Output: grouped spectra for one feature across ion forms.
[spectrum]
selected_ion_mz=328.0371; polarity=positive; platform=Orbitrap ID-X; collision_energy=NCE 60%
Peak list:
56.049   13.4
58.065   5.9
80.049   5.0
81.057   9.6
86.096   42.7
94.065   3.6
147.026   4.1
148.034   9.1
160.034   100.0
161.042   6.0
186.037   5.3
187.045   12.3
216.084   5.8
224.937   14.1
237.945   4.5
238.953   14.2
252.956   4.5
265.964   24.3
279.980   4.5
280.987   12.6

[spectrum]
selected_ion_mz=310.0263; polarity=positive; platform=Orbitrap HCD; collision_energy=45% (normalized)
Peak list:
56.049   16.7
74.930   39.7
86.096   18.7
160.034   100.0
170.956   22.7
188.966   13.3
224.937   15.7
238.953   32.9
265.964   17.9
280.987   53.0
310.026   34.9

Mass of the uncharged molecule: 327.0298 from 328.0371 as [M+H]+; 327.0296 from 310.0263 as [M+H-H2O]+.
{"formula": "C14H18BrNOS", "fragments": "from the [M+H]+ precursor, 265.964 C11H9BrNS+, 238.953 C10H8BrS+, 224.937 C9H6BrS+, 160.034 C10H8S+, 86.096 C5H12N+", "smiles": "CCN(CC)CC(O)c1cc2cc(Br)ccc2s1"}
